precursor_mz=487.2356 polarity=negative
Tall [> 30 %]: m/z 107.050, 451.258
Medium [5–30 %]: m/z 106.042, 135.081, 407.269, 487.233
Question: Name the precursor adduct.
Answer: [M+Cl]-
Question: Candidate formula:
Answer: C27H36N2O4
Question: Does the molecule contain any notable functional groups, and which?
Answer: carboxylic acid; amide; aniline nitrogen; benzene ring; piperidine
Question: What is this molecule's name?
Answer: Repaglinide
Question: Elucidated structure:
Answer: CCOc1cc(CC(=O)NC(CC(C)C)c2ccccc2N2CCCCC2)ccc1C(=O)O
Question: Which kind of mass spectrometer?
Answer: Orbitrap ID-X
Question: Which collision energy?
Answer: NCE 15/20/60 merged
